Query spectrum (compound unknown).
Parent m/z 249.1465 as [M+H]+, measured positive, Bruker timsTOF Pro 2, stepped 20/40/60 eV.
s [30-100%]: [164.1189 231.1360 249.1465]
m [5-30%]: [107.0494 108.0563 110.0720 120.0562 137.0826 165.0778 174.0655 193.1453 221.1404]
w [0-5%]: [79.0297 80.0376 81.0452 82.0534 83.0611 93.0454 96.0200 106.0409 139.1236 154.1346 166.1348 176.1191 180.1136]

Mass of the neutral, [M+H]+ basis: 249.1465 - 1.0073 = 248.1392 Da
Searched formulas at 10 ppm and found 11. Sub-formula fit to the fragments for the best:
C13H19F3O +1.7 ppm, 19%
C8H17FN6O2 -1.9 ppm, 50%
C11H16N6O +2.7 ppm, 100%
C6H16F4N6 +7.9 ppm, 41%
C10H20N2O5 +8.1 ppm, 19%
Going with C11H16N6O here - most fragments fit it, +2.7 ppm off, RDBE 7.
Explaining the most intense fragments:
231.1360 C11H15N6+, loss of water (H2O)
164.1189 C9H14N3+, loss of C2H3N3O
154.1346 C8H16N3+, loss of C3HN3O
139.1236 C8H15N2+, loss of C3H2N4O
108.0563 C5H6N3+, loss of C6H11N3O
96.0200 C3H2N3O+, loss of C8H15N3
80.0376 C4H4N2+, loss of C7H13N4O
Identified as c1(CC(C)(C)C)cc(NC(=O)c2c[nH]nn2)[nH]n1 (molecular formula C11H16N6O).
